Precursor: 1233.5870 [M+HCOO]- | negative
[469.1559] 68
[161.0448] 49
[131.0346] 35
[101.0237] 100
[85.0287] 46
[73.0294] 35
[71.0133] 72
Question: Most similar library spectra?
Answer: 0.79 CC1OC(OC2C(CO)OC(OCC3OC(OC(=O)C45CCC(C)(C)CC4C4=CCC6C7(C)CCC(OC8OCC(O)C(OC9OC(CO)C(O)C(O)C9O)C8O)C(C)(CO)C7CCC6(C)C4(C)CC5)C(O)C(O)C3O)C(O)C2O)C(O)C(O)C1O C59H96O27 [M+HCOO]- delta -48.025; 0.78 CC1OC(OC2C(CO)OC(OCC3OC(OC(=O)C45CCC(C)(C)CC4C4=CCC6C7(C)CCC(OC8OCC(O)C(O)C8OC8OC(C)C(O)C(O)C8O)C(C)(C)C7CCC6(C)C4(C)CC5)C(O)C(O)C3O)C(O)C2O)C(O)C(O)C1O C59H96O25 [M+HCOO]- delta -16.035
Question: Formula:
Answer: C58H92O25
Question: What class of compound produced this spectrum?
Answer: Lipids and lipid-like molecules / Prenol lipids
Question: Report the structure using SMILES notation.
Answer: C=C1CCC2(C(=O)OC3OC(COC4OC(CO)C(OC5OC(C)C(O)C(O)C5O)C(O)C4O)C(O)C(O)C3O)CCC3(C)C(=CCC4C5(C)CCC(OC6OCC(O)C(O)C6OC6OC(C)C(O)C(O)C6O)C(C)(C)C5CCC43C)C2C1
Question: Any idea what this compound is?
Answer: ciwujianoside B
Question: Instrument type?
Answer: Orbitrap ID-X
Question: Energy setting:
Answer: NCE 15/20/60 merged
